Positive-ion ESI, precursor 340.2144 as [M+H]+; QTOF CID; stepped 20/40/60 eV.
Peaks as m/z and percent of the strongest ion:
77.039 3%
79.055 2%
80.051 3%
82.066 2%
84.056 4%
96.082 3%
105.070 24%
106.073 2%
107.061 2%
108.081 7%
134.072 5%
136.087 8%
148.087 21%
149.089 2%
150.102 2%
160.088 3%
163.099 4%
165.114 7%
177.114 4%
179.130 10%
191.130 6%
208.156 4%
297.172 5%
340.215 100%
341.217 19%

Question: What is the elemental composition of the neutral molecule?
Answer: C19H25N5O
Question: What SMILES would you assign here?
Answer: Cc1nnc(C2CN(C)CC23CN(C(=O)Cc2ccccc2C)C3)[nH]1
Question: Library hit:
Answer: 1-[6-methyl-8-(5-methyl-4H-1,2,4-triazol-3-yl)-2,6-diazaspiro[3.4]octan-2-yl]-2-(2-methylphenyl)ethan-1-one
